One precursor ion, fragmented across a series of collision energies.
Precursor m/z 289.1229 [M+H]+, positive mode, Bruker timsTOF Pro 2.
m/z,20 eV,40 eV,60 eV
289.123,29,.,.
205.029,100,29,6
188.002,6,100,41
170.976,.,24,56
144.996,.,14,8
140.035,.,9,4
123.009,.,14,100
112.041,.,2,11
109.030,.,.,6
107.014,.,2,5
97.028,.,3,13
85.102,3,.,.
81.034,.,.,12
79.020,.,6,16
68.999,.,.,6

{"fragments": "205.029 C6H9N2O4S+; 188.002 C6H6NO4S+; 170.976 C6H3O4S+; 144.996 C5H5O3S+; 81.034 C5H5O+", "formula": "C12H20N2O4S", "smiles": "Cc1oc(C(=O)NC(C)C(C)(C)C)cc1S(N)(=O)=O"}
